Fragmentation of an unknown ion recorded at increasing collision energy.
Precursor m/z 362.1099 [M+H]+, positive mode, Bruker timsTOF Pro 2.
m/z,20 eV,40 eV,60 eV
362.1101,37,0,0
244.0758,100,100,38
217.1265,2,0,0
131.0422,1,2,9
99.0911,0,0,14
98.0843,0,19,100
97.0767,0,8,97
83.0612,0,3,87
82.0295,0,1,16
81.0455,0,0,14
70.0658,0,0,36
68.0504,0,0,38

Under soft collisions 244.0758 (C9H14N3O3S+) leads; under hard collisions 98.0843 (C5H10N2+) leads.
What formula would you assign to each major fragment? 244.0758 C9H14N3O3S+; 98.0843 C5H10N2+; 97.0767 C5H9N2+; 83.0612 C4H7N2+; 70.0658 C4H8N+; 68.0504 C4H6N+. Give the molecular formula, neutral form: C13H17F2N5O3S. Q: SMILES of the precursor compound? O=S(=O)(Cc1ccon1)N1CCN(Cc2nccn2C(F)F)CC1. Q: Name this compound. 1-{[1-(difluoromethyl)-1H-imidazol-2-yl]methyl}-4-[(1,2-oxazol-3-yl)methanesulfonyl]piperazine.
